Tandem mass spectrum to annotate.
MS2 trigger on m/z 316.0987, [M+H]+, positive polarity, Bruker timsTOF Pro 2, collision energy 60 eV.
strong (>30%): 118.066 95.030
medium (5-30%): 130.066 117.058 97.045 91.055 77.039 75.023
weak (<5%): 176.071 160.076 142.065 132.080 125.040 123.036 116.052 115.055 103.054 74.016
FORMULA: C17H14FNO4
SMILES: O=C(O)C1CN(C(=O)COc2ccc(F)cc2)c2ccccc21
